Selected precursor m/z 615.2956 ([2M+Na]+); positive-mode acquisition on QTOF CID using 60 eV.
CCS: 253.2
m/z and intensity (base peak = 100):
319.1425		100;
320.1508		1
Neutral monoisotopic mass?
296.1525
Deduce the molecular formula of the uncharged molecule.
C18H20N2O2
Which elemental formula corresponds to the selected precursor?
C36H40N4NaO4+
